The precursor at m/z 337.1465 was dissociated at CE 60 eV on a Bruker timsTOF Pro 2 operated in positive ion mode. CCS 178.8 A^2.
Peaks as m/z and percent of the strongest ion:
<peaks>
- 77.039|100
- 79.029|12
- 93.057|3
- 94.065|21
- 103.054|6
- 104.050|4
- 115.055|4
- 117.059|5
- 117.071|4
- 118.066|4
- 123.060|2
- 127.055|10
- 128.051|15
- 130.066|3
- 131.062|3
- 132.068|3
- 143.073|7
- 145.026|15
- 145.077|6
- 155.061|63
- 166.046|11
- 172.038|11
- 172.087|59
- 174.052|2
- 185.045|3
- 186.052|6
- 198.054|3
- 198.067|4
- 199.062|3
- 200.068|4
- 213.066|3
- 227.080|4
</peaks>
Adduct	[M+H]+
Formula	C19H17FN4O
Smiles	O=C(NCCc1ccc(F)cc1)Nc1ccc(-c2ccccc2)nn1
Name	3-[2-(4-fluorophenyl)ethyl]-1-(6-phenylpyridazin-3-yl)urea
